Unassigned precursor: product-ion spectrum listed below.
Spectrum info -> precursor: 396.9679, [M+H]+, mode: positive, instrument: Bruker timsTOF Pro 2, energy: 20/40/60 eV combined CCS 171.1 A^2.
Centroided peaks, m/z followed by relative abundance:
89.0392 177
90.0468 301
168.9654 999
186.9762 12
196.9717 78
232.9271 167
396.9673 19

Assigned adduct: [M+H]+. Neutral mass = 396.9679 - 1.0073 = 395.9606 Da.
The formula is C12H11BrF2N2O4S (+3.9 ppm, RDBE 7).
Assigned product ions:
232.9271 C7H6BrO2S+, loss of C5H6F2N2O2
90.0468 C7H6+, loss of C5H6BrF2N2O4S
Fragment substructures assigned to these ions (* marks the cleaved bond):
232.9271 *S(=O)(=O)c1cc(Br)ccc1C
90.0468 *c1ccc(C)c(*)c1
Output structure o1nc(OC(F)F)c(NS(=O)(=O)c2cc(Br)ccc2C)c1C, formula C12H11BrF2N2O4S.
